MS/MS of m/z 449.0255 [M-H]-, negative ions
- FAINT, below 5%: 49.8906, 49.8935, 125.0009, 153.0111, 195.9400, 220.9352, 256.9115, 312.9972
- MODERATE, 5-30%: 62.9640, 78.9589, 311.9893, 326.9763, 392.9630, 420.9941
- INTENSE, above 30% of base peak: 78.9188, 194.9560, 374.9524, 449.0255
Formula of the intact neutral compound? C19H20BrN2O4P. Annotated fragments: 374.9524 C15H9BrN2O3P-, 194.9560 C7H4BrN2-, 78.9188 Br-. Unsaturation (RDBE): 11. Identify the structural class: Benzenoids > Benzene and substituted derivatives > Anilides. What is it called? Ibrolipim. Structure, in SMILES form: CCOP(=O)(Cc1ccc(C(=O)Nc2ccc(Br)cc2C#N)cc1)OCC. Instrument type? Orbitrap ID-X, MSn scans merged into one pseudo-MS2. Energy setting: merged NCE 20/40/45/60.
